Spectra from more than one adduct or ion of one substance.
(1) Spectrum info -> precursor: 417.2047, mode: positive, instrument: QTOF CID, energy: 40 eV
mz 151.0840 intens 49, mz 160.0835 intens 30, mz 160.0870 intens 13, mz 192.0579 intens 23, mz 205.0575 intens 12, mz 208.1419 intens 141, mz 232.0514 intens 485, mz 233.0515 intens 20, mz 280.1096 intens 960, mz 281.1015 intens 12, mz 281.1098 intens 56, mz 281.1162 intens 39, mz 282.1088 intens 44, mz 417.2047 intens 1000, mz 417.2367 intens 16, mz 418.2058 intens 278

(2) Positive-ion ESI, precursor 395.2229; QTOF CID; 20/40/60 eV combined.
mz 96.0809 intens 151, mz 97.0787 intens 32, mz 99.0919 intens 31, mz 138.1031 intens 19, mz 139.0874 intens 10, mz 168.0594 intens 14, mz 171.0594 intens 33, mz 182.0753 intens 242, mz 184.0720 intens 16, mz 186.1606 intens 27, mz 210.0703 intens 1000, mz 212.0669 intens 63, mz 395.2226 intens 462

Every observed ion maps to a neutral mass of 394.2155 from 417.2047 as [M+Na]+; 394.2156 from 395.2229 as [M+H]+.
Formula	C18H30N6O2S
Fragments	from the [M+H]+ precursor, 210.0703 C9H12N3OS+; 182.0753 C8H12N3S+; 171.0594 C7H11N2OS+; 99.0919 C5H11N2+; 96.0809 C6H10N+
Smiles	CC(C)NC(=O)CN1CCN(C(=O)CSc2nnc3n2CCCCC3)CC1
